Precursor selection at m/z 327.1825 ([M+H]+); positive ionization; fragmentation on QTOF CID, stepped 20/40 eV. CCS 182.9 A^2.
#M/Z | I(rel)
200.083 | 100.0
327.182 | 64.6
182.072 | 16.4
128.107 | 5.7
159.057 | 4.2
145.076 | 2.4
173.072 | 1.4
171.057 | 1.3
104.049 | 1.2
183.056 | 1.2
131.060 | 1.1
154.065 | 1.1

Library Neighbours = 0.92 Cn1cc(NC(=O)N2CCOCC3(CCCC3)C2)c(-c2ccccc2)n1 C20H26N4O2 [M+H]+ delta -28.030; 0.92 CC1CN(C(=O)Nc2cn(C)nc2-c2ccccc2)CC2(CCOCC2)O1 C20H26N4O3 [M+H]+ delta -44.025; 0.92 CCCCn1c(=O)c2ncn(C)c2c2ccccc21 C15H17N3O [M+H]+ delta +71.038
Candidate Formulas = C10H24ClFN8O (+2.0 ppm), C9H24FN8O2P (+2.6 ppm), C18H22N4O2 (+2.9 ppm), C15H26N4O2S (-7.4 ppm), C15H28F2O3S (+7.7 ppm); 32 CHNOPSFCl formulas within 10 ppm
Formula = C18H22N4O2
Fragments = 200.083 C11H10N3O+; 182.072 C11H8N3+; 128.107 C7H14NO+
Smiles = c1cccc(-c2nn(C)cc2NC(=O)N2CCOC3(CCC3)C2)c1
